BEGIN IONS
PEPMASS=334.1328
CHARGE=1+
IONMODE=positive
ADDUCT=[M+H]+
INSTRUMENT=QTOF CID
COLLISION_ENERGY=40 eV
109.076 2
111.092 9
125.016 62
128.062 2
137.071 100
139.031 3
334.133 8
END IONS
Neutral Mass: 333.1244
Precursor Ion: C17H21ClN3O2+
Fragments: 139.031 C8H8Cl+, 137.071 C7H9N2O+, 125.016 C7H6Cl+, 111.092 C6H11N2+
Diagnostic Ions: 125.016 = chlorobenzyl
Formula: C17H20ClN3O2
Rdbe: 9
Groups: amide; alcohol; benzene ring; pyrrolidine; pyrazole; aryl chloride
Smiles: Cc1nn(C)c(C)c1C(=O)N1CCC(O)C1c1ccc(Cl)cc1
